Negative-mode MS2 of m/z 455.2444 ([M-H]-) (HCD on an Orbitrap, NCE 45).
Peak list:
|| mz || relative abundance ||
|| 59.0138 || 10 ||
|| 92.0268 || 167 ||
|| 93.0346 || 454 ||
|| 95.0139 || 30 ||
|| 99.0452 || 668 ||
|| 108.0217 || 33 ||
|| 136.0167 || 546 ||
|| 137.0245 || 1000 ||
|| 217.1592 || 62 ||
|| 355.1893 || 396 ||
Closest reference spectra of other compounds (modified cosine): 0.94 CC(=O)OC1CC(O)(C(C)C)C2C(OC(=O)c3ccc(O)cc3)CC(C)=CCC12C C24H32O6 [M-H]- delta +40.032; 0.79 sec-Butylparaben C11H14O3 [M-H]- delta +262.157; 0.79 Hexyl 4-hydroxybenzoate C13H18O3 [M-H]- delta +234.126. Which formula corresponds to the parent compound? C27H36O6. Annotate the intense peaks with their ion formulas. 137.0245 C7H5O3-, 136.0167 C7H4O3-, 99.0452 C5H7O2-, 93.0346 C6H5O-, 92.0268 C6H4O-. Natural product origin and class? Terpenoids / Sesquiterpenoids. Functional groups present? ester, phenol, alcohol, benzene ring. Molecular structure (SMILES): CC=C(C)C(=O)OC1C=C(C)CC(OC(=O)c2ccc(O)cc2)C2C1(C)CCC2(O)C(C)C. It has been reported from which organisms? Ferula communis, Ferula vesceritensis.
